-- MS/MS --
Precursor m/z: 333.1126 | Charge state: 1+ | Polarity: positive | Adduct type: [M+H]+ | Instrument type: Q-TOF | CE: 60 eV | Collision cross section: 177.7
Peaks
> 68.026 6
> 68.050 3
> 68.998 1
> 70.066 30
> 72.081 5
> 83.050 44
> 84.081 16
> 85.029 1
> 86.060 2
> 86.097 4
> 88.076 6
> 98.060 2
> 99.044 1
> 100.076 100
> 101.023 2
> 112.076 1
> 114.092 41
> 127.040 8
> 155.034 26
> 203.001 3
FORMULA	C13H20N2O6S
NAME	methyl 5-methyl-4-{[2-(morpholin-4-yl)ethyl]sulfamoyl}furan-2-carboxylate
SMILES	COC(=O)c1cc(S(=O)(=O)NCCN2CCOCC2)c(C)o1
